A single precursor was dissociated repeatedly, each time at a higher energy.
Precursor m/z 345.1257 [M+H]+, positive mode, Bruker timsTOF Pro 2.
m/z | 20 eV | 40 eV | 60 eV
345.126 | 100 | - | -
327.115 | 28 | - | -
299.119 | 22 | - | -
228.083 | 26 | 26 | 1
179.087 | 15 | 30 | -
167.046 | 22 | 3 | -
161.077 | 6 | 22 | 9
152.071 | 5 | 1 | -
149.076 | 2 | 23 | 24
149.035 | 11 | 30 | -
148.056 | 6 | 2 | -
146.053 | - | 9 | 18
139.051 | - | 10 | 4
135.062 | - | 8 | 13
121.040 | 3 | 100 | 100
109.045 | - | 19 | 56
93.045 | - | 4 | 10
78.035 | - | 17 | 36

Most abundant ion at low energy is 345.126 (C18H18FN2O4+); at high energy it is 121.040 (C6H5N2O+).
Q: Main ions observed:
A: 327.115 C18H16FN2O3+; 299.119 C17H16FN2O2+; 179.087 C11H12FO+; 161.077 C11H10F+; 149.076 C10H10F+; 146.053 C10H7F+; 135.062 C9H8F+; 121.040 C6H5N2O+
Q: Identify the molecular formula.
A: C18H17FN2O4
Q: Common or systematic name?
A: 4-{[4-(3-fluorophenyl)oxan-4-yl]carbamoyl}pyridine-2-carboxylic acid
Q: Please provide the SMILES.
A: O=C(NC1(c2cccc(F)c2)CCOCC1)c1ccnc(C(=O)O)c1
